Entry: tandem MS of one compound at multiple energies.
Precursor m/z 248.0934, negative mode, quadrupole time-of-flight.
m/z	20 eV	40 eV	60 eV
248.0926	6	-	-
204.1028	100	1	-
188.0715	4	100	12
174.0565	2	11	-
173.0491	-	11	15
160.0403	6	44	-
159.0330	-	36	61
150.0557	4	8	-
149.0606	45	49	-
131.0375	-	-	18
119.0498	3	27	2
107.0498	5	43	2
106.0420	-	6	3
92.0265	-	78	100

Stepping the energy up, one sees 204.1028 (C12H14NO2-) lose its lead to 92.0265 (C6H4O-).
Q: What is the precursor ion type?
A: [M-H]-
Q: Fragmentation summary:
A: 204.1028 C12H14NO2-, 188.0715 C11H10NO2-, 174.0565 C10H8NO2-, 173.0491 C10H7NO2-, 160.0403 C9H6NO2-, 159.0330 C9H5NO2-, 131.0375 C8H5NO-, 119.0498 C8H7O-
Q: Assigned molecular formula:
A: C13H15NO4
Q: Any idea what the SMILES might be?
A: C1CC1(CC(=O)O)NC(=O)c1cccc(OC)c1
